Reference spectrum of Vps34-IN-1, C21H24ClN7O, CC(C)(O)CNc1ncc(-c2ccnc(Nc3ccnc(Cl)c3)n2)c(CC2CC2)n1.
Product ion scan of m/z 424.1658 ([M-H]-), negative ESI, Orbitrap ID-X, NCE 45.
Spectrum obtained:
MAJOR (30-100%): m/z 424.1646 [C21H23ClN7O-]	152.0017	283.0746	113.0717	127.0065 [C5H4ClN2-]
MODERATE (5-30%): m/z 366.1232 [C18H17ClN7-]	310.0851	311.0681	322.0591 [C15H9ClN7-]	339.1112 [C17H16ClN6-]	205.0278 [C9H6ClN4-]	219.0432
